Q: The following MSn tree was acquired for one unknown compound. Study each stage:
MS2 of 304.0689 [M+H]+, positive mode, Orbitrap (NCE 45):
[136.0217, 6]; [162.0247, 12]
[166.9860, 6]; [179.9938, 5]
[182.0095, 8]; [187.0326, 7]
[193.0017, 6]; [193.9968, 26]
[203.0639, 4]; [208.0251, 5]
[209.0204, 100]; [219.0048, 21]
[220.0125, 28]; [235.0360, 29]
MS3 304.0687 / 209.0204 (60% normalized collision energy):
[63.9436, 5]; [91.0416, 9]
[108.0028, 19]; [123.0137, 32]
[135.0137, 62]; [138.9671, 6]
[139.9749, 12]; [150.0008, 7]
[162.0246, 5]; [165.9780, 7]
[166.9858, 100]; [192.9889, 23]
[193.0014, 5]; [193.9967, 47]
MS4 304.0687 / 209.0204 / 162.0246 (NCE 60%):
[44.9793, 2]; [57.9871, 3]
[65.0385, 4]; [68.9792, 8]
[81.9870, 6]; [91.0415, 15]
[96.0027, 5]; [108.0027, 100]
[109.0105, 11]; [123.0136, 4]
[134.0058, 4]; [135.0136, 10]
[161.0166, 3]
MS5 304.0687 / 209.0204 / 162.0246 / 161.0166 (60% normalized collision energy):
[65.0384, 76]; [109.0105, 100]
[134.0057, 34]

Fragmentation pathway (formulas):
C13H14N5S2+, minus C4H5N3 gives C9H9N2S2+, minus CH3S gives C8H6N2S+, minus H gives C8H5N2S+
formula	C13H13N5S2
smiles	CSc1cccc2sc(N3CC(n4nccn4)C3)nc12
